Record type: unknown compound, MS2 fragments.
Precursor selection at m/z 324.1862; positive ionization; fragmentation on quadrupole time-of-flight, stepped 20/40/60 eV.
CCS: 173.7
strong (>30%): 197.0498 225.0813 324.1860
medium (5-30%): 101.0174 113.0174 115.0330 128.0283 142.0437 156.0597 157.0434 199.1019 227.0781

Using [M+H]+, the arithmetic 324.1862 - 1.0073 gives 323.1789 Da for M.
We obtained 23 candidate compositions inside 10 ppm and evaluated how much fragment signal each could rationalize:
C15H31ClNO2P +2.6 ppm, 71%
C15H25N5OS +2.9 ppm, 97%
C14H27ClFN3O2 +4.1 ppm, 92%
C13H27FN3O3P +4.7 ppm, 84%
C12H23F2N5O3 +6.3 ppm, 88%
Annotation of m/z 101.0174 as C3H5N2S+ requires C15H25N5OS; C14H27ClFN3O2 cannot supply it.
C15H25N5OS explains the most fragment signal, so it is taken as the formula (+2.9 ppm, 6 rings plus double bonds).
Proposed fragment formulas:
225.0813 C9H13N4OS+, loss of C6H13N
199.1019 C8H15N4S+, loss of C7H11NO
197.0498 C7H9N4OS+, loss of C8H17N
156.0597 C6H10N3S+, loss of C9H16N2O
142.0437 C5H8N3S+, loss of C10H18N2O
128.0283 C4H6N3S+, loss of C11H20N2O
101.0174 C3H5N2S+, loss of C12H21N3O
Give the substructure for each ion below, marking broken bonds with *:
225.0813 *C(=O)N1CCCN(c2nc(C)ns2)CC1
199.1019 *N1CCCN(c2nc(C)ns2)CC1
101.0174 *c1nc(C)ns1
Compound: CCCC1CC1NC(=O)N1CCCN(c2nc(C)ns2)CC1; Formula: C15H25N5OS
